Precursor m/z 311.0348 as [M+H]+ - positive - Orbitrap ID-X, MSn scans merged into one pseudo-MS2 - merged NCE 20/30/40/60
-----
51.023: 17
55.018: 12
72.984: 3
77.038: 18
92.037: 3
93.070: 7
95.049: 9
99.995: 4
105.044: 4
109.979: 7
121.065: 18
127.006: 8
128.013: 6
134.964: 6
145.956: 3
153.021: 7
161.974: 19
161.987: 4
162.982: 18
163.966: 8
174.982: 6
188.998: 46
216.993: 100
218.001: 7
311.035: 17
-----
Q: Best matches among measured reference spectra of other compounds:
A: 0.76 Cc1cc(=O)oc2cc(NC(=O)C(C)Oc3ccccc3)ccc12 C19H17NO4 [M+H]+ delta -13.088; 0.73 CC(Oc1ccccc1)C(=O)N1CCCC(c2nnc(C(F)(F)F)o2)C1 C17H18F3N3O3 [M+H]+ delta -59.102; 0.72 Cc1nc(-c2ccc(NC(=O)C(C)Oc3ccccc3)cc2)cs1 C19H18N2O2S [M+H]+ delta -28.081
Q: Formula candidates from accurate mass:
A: C14H12Cl2N2O2 (-0.2 ppm), C10H7FN6O3S (-2.9 ppm), C14H8F2O6 (-4.4 ppm); 49 CHNOPSFCl formulas within 5 ppm
Q: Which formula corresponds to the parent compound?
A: C14H12Cl2N2O2
Q: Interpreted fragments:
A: 216.993 C8H7Cl2N2O+, 188.998 C7H7Cl2N2+, 161.974 C8HClNO+
Q: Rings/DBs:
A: 9
Q: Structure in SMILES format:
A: C(=O)(Nc1ncc(Cl)cc1Cl)C(C)Oc1ccccc1
Q: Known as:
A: N-(3,5-dichloro-2-pyridinyl)-2-phenoxypropanamide
